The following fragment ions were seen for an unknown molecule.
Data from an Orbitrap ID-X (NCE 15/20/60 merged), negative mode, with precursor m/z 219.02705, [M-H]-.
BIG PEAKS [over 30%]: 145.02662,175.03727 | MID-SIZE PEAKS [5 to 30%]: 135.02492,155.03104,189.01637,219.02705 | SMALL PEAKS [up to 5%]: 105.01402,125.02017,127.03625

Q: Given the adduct [M-H]-, what is the neutral mass? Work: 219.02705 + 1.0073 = 220.0343 Da.
With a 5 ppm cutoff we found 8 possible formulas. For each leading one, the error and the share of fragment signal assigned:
C7H4N6O3 -0.7 ppm, 88%
C9H7F3O3 -1.8 ppm, 100%
C12H6F2O2 +3.4 ppm, 12%
m/z 135.02492: C8H4FO- (C9H7F3O3); unassigned (C7H4N6O3).
Looks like C9H7F3O3 is the answer: fragments fit, -1.8 ppm, RDBE 5.
Which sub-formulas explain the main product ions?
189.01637 C8H4F3O2-, loss of formaldehyde (CH2O)
175.03727 C8H6F3O-, loss of carbon dioxide (CO2)
155.03104 C8H5F2O-, loss of CHFO2
145.02662 C7H4F3-, loss of C2H2O3
135.02492 C8H4FO-, loss of CH2F2O2
Interpreted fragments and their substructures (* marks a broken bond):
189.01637 *c1cc(C(F)(F)F)ccc1C(=O)O
175.03727 *c1ccc(C(F)(F)F)cc1OC
145.02662 *c1ccc(C(F)(F)F)cc1*
It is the C9H7F3O3 compound drawn as COc1cc(C(F)(F)F)ccc1C(=O)O.
